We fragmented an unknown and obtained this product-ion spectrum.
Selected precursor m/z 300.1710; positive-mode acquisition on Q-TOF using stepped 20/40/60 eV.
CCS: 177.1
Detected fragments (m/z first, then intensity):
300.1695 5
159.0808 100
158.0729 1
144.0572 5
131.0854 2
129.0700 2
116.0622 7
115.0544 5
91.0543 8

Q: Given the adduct [M+H]+, what is the neutral mass? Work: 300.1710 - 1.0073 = 299.1637 Da.
Candidates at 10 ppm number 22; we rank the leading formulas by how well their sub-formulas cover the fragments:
C17H21N3O2 +1.2 ppm, 100%
C10H18FN9O +6.3 ppm, 100%
C10H21N9S -1.1 ppm, 95%
C12H22ClN7 +4.0 ppm, 95%
Coverage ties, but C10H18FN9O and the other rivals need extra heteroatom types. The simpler C17H21N3O2 is right (+1.2 ppm; RDBE 9).
Fragment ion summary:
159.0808 C11H11O+, loss of C6H11N3O
116.0622 C9H8+, loss of C8H14N3O2
115.0544 C9H7+, loss of C8H15N3O2
Cleavage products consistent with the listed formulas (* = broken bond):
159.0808 *Cc1cc2cc(C)c(C)cc2o1
So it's c12cc(C)c(C)cc1cc(CN1CC(N3CCNC3=O)C1)o2, which fits C17H21N3O2.
